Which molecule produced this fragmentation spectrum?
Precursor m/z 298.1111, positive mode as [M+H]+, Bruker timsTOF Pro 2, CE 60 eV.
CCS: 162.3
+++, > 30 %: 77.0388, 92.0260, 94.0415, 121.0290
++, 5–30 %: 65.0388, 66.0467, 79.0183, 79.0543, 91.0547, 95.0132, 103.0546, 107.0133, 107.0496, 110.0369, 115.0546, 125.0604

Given [M+H]+, one obtains M = 298.1111 - 1.0073 = 297.1038 Da.
Accurate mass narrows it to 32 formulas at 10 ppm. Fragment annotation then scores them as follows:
C12H13F2N5O2 +0.3 ppm, 100%
C14H19NO4S +1.2 ppm, 100%
C7H14ClF2N9 +3.2 ppm, 100%
Tied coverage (C14H19NO4S / C12H13F2N5O2). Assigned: C14H19NO4S | +1.2 ppm | RDBE 6
Explained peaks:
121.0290 C7H5O2+, loss of C7H15NO2S
107.0496 C7H7O+, loss of C7H13NO3S
103.0546 C8H7+, loss of C6H13NO4S
94.0415 C6H6O+, loss of C8H14NO3S
92.0260 C6H4O+, loss of C8H16NO3S
91.0547 C7H7+, loss of C7H13NO4S
77.0388 C6H5+, loss of C8H15NO4S; phenyl
Taken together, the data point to 3,4-dimethoxy-N,N-bis(prop-2-en-1-yl)benzene-1-sulfonamide (C14H19NO4S; C(=C)CN(CC=C)S(=O)(=O)c1ccc(OC)c(OC)c1).
